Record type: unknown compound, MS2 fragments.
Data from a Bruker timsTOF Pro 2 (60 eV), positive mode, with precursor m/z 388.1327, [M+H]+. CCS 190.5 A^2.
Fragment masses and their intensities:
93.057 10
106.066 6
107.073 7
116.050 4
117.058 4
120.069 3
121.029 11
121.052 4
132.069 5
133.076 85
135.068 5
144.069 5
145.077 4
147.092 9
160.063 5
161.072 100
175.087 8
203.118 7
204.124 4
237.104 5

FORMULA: C19H21N3O4S
SMILES: CCCN1C(=O)CCc2cc(NS(=O)(=O)c3ccc(C(N)=O)cc3)ccc21
NAME: 4-[(2-oxo-1-propyl-1,2,3,4-tetrahydroquinolin-6-yl)sulfamoyl]benzamide
